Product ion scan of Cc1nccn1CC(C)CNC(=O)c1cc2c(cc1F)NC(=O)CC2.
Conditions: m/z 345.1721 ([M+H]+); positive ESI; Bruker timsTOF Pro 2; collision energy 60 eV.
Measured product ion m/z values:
peak 192.046 I=1.000, peak 164.051 I=0.237, peak 150.036 I=0.114, peak 136.056 I=0.202, peak 135.048 I=0.035, peak 122.040 I=0.034, peak 109.045 I=0.033
